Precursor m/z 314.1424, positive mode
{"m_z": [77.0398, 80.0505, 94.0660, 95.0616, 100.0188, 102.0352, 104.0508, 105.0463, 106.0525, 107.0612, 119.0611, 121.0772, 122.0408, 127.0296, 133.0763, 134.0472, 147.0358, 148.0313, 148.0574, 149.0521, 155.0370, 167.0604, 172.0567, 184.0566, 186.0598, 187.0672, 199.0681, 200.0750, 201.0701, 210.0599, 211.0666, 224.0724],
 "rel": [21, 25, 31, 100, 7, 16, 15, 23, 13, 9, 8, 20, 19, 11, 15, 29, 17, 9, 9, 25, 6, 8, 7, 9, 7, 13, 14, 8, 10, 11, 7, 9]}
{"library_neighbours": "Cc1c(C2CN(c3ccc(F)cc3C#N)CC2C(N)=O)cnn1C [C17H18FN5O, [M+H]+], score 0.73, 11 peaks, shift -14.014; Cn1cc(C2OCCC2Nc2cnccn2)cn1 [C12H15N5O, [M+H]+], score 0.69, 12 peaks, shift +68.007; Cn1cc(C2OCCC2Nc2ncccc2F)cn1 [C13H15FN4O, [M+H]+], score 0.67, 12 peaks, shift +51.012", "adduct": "[M+H]+", "candidate_formulas": "C16H16FN5O (+3.9 ppm), C19H15N5 (+7.6 ppm), C14H26Cl2FNO (-7.7 ppm); 33 CHNOPSFCl formulas within 10 ppm", "formula": "C16H16FN5O", "fragments": "210.0599 C13H7FN2+, 199.0681 C12H8FN2+, 187.0672 C11H8FN2+, 149.0521 C8H6FN2+, 147.0358 C8H4FN2+, 133.0763 C8H9N2+, 127.0296 C8H3N2+, 122.0408 C7H5FN+", "smiles": "Cn1cc(C2CN(c3cccc(F)c3C#N)CC2C(N)=O)cn1", "instrument": "Bruker timsTOF Pro 2", "collision_energy": "60 eV", "ccs": "173.7"}
